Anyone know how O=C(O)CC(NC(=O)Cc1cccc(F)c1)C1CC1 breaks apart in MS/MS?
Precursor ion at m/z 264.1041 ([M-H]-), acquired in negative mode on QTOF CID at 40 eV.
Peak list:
picco 109.0453 int. 153 (C7H6F-)
picco 128.0713 int. 1000 (C6H10NO2-)
picco 135.0245 int. 52
CCS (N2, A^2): 164.8
